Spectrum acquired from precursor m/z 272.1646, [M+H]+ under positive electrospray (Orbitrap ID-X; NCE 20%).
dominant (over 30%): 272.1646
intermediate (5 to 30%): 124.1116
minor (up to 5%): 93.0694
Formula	C17H21NO2
Groups	ester; tertiary amine; benzene ring; piperidine; pyrrolidine
Name	Atropamine (Apoatropin)
Smiles	C=C(C(=O)OC1CC2CCC(C1)N2C)c1ccccc1
